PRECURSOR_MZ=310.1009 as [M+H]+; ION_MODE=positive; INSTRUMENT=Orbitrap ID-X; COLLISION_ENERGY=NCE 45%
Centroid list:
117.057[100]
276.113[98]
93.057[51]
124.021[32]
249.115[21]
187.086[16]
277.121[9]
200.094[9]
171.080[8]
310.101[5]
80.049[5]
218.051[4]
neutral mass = 309.0936
precursor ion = C17H16N3OS+
fragments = 187.086 C11H11N2O+; 124.021 C6H6NS+; 93.057 C6H7N+
formula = C17H15N3OS
smiles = n1nc(-c2cccc(OC)c2)ccc1SCc1ccncc1
